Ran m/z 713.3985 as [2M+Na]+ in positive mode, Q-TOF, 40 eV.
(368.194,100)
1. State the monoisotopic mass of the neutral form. 345.2052
2. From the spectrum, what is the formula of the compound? C19H27N3O3
3. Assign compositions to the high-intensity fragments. 368.194 C19H27N3NaO3+
